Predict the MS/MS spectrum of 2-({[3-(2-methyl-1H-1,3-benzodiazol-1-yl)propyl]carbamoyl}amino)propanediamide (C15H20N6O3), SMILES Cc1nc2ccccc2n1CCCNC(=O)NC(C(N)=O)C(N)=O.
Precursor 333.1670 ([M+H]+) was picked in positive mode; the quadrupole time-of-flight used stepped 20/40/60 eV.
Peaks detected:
mz <- c(333.167, 316.140, 299.114, 216.113, 201.099, 184.073, 167.045, 156.078, 141.066, 139.014, 133.077, 113.071, 113.035, 109.987, 96.044, 92.050, 85.039)
RelativeIntensity <- c(86, 5, 18, 44, 24, 11, 100, 6, 19, 26, 22, 4, 5, 21, 6, 5, 4)
annotation <- c("C15H21N6O3+", "C15H18N5O3+", "C15H15N4O3+", "C12H14N3O+", "C7H13N4O3+", "C7H10N3O3+", "C7H7N2O3+", "C6H10N3O2+", "C6H9N2O2+", "C5H3N2O3+", "C8H9N2+", NA, "C4H5N2O2+", "C4NO3+", NA, NA, "C3H5N2O+")
